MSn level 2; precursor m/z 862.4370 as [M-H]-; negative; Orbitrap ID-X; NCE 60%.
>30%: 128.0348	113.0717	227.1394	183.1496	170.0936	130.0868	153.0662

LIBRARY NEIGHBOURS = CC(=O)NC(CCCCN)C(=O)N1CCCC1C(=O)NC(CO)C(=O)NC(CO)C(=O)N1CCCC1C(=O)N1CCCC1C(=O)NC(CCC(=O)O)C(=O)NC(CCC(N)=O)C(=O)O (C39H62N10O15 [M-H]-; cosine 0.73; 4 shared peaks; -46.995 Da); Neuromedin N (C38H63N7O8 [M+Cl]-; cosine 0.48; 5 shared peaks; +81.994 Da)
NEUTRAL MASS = 863.4429
FORMULA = C44H61N7O11
FRAGMENTS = 227.1394 C11H19N2O3-, 183.1496 C10H19N2O-, 130.0868 C6H12NO2-
CLASS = Organic acids and derivatives > Carboxylic acids and derivatives > Amino acids, peptides, and analogues
SMILES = CCC(C)C(NC(=O)C1CCCN1C(=O)C(CCC(=O)O)NC(=O)C(NC(=O)C(Cc1ccccc1)NC(=O)C1CCCN1C(=O)C(N)Cc1ccc(O)cc1)C(C)C)C(=O)O
NAME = H-Tyr-Pro-Phe-Val-Glu-Pro-Ile-OH
